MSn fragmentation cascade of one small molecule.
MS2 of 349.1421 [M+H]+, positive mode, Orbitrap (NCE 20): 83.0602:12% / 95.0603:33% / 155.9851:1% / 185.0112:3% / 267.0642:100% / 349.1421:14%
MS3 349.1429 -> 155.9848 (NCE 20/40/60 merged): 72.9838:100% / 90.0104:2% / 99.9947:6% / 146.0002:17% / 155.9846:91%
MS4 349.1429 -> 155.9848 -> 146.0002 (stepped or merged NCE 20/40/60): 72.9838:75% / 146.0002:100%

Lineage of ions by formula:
C17H22ClN4O2+ -(C11H19N3)-> C6H3ClNO2+
Formula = C17H21ClN4O2
Smiles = Cc1[nH]ncc1CNC(=O)c1cnc(OC2CCCCC2)c(Cl)c1
Name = 5-chloro-6-(cyclohexyloxy)-N-[(3-methyl-1H-pyrazol-4-yl)methyl]pyridine-3-carboxamide
